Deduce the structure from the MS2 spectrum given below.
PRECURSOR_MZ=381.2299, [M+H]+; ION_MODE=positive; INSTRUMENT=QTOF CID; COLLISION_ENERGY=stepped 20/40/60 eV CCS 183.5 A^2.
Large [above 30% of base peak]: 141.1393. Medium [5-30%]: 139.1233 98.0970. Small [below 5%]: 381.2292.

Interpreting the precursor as [M+H]+ gives M = 381.2299 - 1.0073, i.e. 380.2226 Da.
Formula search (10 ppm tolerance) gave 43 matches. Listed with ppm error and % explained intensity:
C16H34Cl2N6 +1.1 ppm, 100%
C15H28N10S +1.9 ppm, 100%
C22H28N4O2 +3.7 ppm, 100%
C27H28N2 -6.9 ppm, 100%
Fragment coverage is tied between C22H28N4O2 and C27H28N2; the assignment is C22H28N4O2 (+3.7 ppm, RDBE 11).
Peak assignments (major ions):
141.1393 C8H17N2+, loss of C14H12N2O2
139.1233 C8H15N2+, loss of C14H14N2O2
98.0970 C6H12N+, loss of C16H17N3O2
Fragments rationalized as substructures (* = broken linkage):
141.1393 *N1CCN2CCCCC2C1
139.1233 *N1CCN2CCCCC2C1
The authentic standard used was N-({4-[(2-oxo-1,2-dihydropyridin-1-yl)methyl]phenyl}methyl)-octahydro-1H-pyrido[1,2-a]pyrazine-2-carboxamide, C22H28N4O2, SMILES O=C(NCc1ccc(Cn2ccccc2=O)cc1)N1CCN2CCCCC2C1.
